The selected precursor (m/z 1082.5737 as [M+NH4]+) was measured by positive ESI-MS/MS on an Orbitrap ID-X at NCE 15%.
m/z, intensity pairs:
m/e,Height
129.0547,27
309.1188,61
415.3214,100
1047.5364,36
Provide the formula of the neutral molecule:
C51H84O23
What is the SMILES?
C1(O)C(O)C(CO)OC(OC2C(CO)OC(OC3CCC4(C)C(=CCC5C4CCC4(C)C5CC5OC(O)(CCC(C)COC6OC(CO)C(O)C(O)C6O)C(C)C54)C3)C(OC3OC(C)C(O)C(O)C3O)C2O)C1O
What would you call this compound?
Protodeltonin
Producer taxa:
Balanites aegyptiaca, Trigonella foenum-graecum, Dioscorea sinoparviflora and 5 more
